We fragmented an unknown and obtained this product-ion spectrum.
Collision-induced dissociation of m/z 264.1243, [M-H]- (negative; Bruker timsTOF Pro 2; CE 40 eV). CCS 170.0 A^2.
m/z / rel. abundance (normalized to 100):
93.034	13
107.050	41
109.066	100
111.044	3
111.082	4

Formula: C14H19NO4
Smiles: CCc1cc(C)c(C(=O)NC(C)(C(=O)O)C2CC2)o1
Name: 2-cyclopropyl-2-[(5-ethyl-3-methylfuran-2-yl)formamido]propanoic acid
